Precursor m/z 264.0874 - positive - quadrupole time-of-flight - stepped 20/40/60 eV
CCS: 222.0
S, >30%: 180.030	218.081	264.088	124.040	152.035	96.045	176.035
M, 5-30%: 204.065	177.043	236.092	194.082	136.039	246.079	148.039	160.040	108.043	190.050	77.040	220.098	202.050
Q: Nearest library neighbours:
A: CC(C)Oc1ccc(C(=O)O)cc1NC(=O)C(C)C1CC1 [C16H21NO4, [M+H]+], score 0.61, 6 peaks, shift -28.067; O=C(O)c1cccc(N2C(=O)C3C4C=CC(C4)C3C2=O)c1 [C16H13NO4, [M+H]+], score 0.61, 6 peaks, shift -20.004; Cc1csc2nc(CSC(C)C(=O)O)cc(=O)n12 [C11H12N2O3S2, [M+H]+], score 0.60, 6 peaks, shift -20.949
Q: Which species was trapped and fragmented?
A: [M+H]+
Q: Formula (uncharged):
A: C13H13NO5
Q: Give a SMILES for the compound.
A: CC1(C)CC(=O)N(c2ccc(C(=O)O)c(O)c2)C1=O
